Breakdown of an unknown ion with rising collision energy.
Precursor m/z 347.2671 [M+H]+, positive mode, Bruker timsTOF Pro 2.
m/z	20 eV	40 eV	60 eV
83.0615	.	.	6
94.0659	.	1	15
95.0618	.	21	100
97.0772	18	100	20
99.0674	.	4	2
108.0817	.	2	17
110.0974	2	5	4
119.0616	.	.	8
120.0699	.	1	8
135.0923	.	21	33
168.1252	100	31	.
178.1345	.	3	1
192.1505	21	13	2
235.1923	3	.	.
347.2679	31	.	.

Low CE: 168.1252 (C7H14N5+) most intense. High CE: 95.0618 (C5H7N2+) most intense.
- Peak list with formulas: 192.1505 C11H18N3+; 168.1252 C7H14N5+; 135.0923 C8H11N2+; 108.0817 C7H10N+; 97.0772 C5H9N2+; 95.0618 C5H7N2+; 94.0659 C6H8N+
- Composition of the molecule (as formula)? C17H30N8
- Connectivity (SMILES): CCCn1nnnc1CN(C)CC1CCCN(C)C1c1cnn(C)c1
